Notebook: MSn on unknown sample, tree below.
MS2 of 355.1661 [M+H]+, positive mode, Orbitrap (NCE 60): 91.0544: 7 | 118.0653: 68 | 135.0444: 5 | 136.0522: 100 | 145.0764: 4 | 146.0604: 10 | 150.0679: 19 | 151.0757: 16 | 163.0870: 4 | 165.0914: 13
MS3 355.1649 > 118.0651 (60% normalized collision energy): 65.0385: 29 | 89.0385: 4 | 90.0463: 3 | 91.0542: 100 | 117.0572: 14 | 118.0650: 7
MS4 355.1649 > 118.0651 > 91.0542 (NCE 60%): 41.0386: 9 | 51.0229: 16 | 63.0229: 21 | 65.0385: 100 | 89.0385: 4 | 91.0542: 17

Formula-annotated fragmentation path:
C20H23N2O4+ -(C12H15NO4)-> C8H8N+ -(CHN)-> C7H7+
Which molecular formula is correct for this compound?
C20H22N2O4
Suggested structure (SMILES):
COc1cccc(CCC(=O)NC2Cc3ccccc3NC2=O)c1OC
